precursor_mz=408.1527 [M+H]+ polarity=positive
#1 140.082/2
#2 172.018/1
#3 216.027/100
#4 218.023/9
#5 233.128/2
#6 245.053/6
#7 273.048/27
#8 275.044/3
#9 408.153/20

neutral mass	407.1450
formula	C18H25N5O2S2
groups	amide, thioether, benzene ring
smiles	Cc1cc(C)c(NC(=O)CNC(=O)CSc2nnc(NC(C)C)s2)c(C)c1
instrument	Bruker timsTOF Pro 2
collision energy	20 eV
ccs	192.3
